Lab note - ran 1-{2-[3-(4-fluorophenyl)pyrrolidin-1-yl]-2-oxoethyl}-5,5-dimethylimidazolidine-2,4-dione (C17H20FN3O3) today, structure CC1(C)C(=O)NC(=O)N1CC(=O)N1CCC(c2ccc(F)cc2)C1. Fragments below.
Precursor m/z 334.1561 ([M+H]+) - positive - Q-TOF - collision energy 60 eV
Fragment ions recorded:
#1 (70.065 0.63) C4H8N+
#2 (83.029 0.05)
#3 (84.044 1.00) C4H6NO+
#4 (109.045 0.68) C7H6F+
#5 (113.072 0.51) C5H9N2O+
#6 (128.063 0.06)
#7 (129.071 0.04)
#8 (134.053 0.11) C9H7F+
#9 (147.062 0.05) C10H8F+
#10 (149.077 0.20) C10H10F+
Collision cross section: 180.5
